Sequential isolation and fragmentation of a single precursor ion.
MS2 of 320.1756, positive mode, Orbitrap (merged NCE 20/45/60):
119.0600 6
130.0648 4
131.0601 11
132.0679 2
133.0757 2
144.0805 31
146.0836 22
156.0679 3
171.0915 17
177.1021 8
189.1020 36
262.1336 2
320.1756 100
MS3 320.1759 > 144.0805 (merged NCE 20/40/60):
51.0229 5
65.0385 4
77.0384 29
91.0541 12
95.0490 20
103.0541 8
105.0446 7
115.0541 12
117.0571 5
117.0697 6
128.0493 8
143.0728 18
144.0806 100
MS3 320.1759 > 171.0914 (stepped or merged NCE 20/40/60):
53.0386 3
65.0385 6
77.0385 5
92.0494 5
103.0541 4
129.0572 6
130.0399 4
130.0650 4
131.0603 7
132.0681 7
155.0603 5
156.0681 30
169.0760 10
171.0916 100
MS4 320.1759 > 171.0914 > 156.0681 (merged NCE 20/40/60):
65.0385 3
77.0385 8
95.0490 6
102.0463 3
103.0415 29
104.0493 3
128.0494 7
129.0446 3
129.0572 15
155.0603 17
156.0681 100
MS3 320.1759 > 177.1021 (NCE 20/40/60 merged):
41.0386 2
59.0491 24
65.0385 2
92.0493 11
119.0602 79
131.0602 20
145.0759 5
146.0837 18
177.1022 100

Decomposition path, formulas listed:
C20H22N3O+ -(C10H12N2O)-> C10H10N+
C20H22N3O+ -(C9H11NO)-> C11H11N2+ -(CH3)-> C10H8N2+
C20H22N3O+ -(C10H9N)-> C10H13N2O+
Adduct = [M+H]+
Formula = C20H21N3O
Smiles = c1ccc2c(Cc3nc4ccccc4n3CC(C)O)c(C)[nH]c2c1
